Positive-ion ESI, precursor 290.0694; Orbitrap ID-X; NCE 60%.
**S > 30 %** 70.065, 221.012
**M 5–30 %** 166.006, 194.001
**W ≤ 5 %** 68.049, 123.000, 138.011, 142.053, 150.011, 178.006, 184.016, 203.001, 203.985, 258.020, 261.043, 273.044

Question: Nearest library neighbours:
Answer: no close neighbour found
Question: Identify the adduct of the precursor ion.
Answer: [M+H]+
Question: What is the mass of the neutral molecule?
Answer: 289.0618
Question: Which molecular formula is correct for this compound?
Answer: C14H12ClN3O2
Question: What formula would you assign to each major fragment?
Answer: 258.020 C13H7ClN2O2+, 221.012 C10H6ClN2O2+, 203.985 C10H3ClNO2+, 70.065 C4H8N+
Question: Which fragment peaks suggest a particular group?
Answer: 70.065 = pyrrolinium (proline/pyrrolidine immonium)
Question: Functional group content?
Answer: secondary amine, benzene ring, pyrrolidine, furan, pyrimidine, aryl chloride
Question: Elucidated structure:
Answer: O=c1nc(C2CCCN2)[nH]c2c1oc1ccc(Cl)cc12
